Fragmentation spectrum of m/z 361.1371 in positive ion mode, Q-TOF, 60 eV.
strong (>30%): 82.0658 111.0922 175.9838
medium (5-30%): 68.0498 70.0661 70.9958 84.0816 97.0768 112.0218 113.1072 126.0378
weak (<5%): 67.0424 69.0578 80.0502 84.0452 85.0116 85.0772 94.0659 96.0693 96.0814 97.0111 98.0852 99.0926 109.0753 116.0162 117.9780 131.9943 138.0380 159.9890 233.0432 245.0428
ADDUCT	[M+H]+
NEUTRAL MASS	360.1290
PRECURSOR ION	C14H25N4O3S2+
FRAGMENTS	175.9838 C5H6NO2S2+, 112.0218 C5H6NS+, 111.0922 C6H11N2+, 97.0768 C5H9N2+, 82.0658 C5H8N+
FORMULA	C14H24N4O3S2
SMILES	CCNC(=O)CN1CCCN(S(=O)(=O)c2sc(C)nc2C)CC1
